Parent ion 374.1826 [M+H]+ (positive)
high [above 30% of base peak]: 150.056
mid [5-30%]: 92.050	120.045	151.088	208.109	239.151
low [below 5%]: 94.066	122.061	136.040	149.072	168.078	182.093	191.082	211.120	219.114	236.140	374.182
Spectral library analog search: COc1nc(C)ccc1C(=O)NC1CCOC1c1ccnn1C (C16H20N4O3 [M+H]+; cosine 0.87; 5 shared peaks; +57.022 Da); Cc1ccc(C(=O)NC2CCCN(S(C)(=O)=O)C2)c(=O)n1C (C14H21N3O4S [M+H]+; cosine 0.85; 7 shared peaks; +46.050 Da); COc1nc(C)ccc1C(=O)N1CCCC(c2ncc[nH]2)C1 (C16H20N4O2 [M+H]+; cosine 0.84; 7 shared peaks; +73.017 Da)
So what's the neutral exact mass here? 373.1750
Anyone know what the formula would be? C18H23N5O4
Which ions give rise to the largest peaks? 208.109 C10H14N3O2+, 151.088 C8H11N2O+, 150.056 C8H8NO2+, 120.045 C7H6NO+, 92.050 C6H6N+
What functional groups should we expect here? amide; methoxy; pyridine; pyrrolidine; pyrimidine
Elucidated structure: COc1nc(C)ccc1C(=O)NC1CCN(c2cc(=O)n(C)c(=O)n2C)C1
Which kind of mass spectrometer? Bruker timsTOF Pro 2
Which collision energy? 40 eV
Collision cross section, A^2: 193.3
